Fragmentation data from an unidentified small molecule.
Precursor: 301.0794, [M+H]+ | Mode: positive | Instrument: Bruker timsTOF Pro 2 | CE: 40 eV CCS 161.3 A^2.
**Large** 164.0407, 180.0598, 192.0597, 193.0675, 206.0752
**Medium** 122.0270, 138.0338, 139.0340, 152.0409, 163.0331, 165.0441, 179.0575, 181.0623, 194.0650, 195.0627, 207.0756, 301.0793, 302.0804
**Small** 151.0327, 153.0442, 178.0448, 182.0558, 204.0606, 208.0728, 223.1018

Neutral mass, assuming [M+H]+: 301.0794 - 1.0073 = 300.0721 Da.
At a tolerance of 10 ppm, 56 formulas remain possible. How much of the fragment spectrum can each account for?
C9H10F2N8S +1.3 ppm, 85%
C11H16N4O2S2 +2.2 ppm, 90%
C12H16ClF3O3 -6.3 ppm, 85%
Note: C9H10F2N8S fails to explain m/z 223.1018, but C11H16N4O2S2 accounts for it as C10H15N4S+.
best_formula=C11H16N4O2S2 ppm_error=+2.2 rdbe=6
Fragment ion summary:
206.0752 C10H12N3S+, loss of CH5NO2S
204.0606 C10H10N3S+, loss of CH7NO2S
192.0597 C9H10N3S+, loss of C2H7NO2S
180.0598 C8H10N3S+, loss of C3H7NO2S
164.0407 C8H8N2S+, loss of C3H9N2O2S
163.0331 C8H7N2S+, loss of C3H10N2O2S
122.0270 C3H8NO2S+, loss of C8H9N3S
Interpreted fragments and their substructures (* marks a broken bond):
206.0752 *CCNc1nc(C)nc2scc(C)c12
204.0606 *CCNc1nc(C)nc2scc(C)c12
192.0597 *CNc1nc(C)nc2scc(C)c12
180.0598 *Nc1nc(C)nc2scc(C)c12
The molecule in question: N-[2-({2,5-dimethylthieno[2,3-d]pyrimidin-4-yl}amino)ethyl]methanesulfonamide (C11H16N4O2S2), SMILES Cc1nc(NCCNS(C)(=O)=O)c2c(C)csc2n1.
